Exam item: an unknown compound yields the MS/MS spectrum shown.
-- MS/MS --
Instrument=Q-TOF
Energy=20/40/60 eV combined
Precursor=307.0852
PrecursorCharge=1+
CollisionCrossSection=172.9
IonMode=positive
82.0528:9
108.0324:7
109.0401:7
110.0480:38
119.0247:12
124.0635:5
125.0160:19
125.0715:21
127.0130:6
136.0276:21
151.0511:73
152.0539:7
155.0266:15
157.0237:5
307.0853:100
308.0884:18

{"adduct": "[M+H]+", "neutral_mass": "306.0771", "precursor_ion": "C15H16ClN2O3+", "fragments": "155.0266 C8H8ClO+; 151.0511 C7H7N2O2+; 136.0276 C6H4N2O2+; 125.0715 C6H9N2O+; 125.0160 C7H6Cl+; 119.0247 C6H3N2O+; 110.0480 C5H6N2O+; 82.0528 C4H6N2+", "diagnostic_ions": "125.0160 = chlorobenzyl", "formula": "C15H15ClN2O3", "rdbe": "9", "groups": "amide; methoxy; benzene ring; pyridine; aryl chloride", "smiles": "COc1ccc(NC(=O)Cc2cc(Cl)ccc2OC)cn1"}
